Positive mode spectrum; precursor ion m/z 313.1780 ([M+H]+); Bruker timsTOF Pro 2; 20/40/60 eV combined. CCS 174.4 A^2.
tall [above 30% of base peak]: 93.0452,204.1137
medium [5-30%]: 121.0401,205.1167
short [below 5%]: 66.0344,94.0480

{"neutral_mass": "312.1699", "formula": "C16H20N6O", "precursor_ion": "C16H21N6O+", "groups": "amide; pyrrolidine", "name": "2-[(2S)-2-[(4-cyclopropyl-1H-1,2,3-triazol-1-yl)methyl]pyrrolidine-1-carbonyl]-5-methylpyrazine", "smiles": "Cc1cnc(C(=O)N2CCCC2Cn2cc(C3CC3)nn2)cn1"}
